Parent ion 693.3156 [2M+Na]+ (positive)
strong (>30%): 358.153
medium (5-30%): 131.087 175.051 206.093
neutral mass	335.1634
formula	C20H21N3O2
fragments	358.153 C20H21N3NaO2+, 206.093 C10H12N3O2+, 131.087 C10H11+
smiles	Cc1ccn(CC(=O)N(C)C2CCCc3ccccc32)c(=O)c1C#N
instrument	Bruker timsTOF Pro 2
collision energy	40 eV
ccs	256.7
